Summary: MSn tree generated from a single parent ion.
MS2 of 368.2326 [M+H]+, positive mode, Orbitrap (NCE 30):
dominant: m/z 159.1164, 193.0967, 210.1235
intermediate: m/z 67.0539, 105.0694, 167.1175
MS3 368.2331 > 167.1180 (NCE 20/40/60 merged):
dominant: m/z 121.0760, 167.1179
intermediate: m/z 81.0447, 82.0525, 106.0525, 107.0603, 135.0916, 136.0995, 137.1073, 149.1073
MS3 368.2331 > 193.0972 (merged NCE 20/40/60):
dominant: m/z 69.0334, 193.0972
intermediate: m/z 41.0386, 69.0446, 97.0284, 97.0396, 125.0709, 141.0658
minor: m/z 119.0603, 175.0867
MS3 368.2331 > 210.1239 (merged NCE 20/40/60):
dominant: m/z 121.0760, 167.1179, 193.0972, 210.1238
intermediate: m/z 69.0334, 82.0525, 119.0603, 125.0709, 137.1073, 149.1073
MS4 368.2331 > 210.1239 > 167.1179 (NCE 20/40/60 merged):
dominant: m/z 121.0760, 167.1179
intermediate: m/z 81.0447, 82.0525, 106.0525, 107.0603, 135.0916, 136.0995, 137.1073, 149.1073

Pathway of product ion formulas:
C22H30N3O2+ -(C13H15NO)-> C9H15N2O+
C22H30N3O2+ -(C12H17N)-> C10H13N2O2+
C22H30N3O2+ -(C12H14)-> C10H16N3O2+ -(CHNO)-> C9H15N2O+
1. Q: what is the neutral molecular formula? C22H29N3O2
2. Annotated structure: CCn1ccnc1C1OCCC1C(=O)NC1(c2cccc(C)c2)CCCC1
3. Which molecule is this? (2R,3R)-2-(1-ethyl-1H-imidazol-2-yl)-N-[1-(3-methylphenyl)cyclopentyl]oxolane-3-carboxamide
